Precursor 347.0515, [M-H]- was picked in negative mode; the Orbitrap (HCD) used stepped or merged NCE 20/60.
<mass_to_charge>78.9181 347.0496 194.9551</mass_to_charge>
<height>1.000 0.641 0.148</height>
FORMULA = C15H17BrN4O
PRECURSOR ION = C15H16BrN4O-
SMILES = O=C(NC1CN2CCC1CC2)c1cc(Br)cc2[nH]cnc12
